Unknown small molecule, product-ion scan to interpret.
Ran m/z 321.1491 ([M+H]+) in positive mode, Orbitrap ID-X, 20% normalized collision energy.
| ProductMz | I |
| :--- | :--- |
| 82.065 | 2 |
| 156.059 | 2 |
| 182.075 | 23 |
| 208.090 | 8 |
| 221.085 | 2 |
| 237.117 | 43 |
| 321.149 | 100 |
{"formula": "C14H20N6OS", "smiles": "C1CN(c2nc(SC)ncc2C)CCN1Cc1noc(C)n1"}
